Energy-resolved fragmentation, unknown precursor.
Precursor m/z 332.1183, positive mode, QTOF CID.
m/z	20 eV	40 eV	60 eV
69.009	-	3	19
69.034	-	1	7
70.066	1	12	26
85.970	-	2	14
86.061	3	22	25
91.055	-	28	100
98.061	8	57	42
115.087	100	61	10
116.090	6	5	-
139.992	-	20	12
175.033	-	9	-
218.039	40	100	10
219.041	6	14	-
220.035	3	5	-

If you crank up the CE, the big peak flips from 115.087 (C5H11N2O+) to 91.055 (C7H7+).
adduct: [M+H]+
fragments: 218.039 C10H8N3OS+, 139.992 C4H2N3OS+, 115.087 C5H11N2O+, 98.061 C5H8NO+, 91.055 C7H7+, 86.061 C4H8NO+, 70.066 C4H8N+, 69.009 C2HN2O+
formula: C15H17N5O2S
smiles: NC(=O)C1CCN(C(=O)Nc2nnc(Cc3ccccc3)s2)C1
